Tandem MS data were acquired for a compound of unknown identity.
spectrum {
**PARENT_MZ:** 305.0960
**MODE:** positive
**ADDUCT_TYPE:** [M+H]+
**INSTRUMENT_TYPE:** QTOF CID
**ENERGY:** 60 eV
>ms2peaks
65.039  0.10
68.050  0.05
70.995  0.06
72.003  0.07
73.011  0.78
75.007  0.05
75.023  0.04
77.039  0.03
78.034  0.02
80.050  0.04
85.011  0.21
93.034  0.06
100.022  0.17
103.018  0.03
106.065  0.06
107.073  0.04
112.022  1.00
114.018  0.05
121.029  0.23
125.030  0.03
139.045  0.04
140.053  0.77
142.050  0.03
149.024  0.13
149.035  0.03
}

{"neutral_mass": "304.0882", "precursor_ion": "C15H17N2O3S+", "fragments": "149.024 C8H5O3+; 140.053 C7H10NS+; 121.029 C7H5O2+; 112.022 C5H6NS+; 106.065 C7H8N+; 100.022 C4H6NS+; 93.034 C6H5O+; 68.050 C4H6N+", "diagnostic_ions": "77.039 = phenyl", "formula": "C15H16N2O3S", "rdbe": "9", "groups": "carboxylic acid; amide; benzene ring; thiazole", "smiles": "CCC(NC(=O)c1ccc(C(=O)O)cc1)c1ncc(C)s1"}
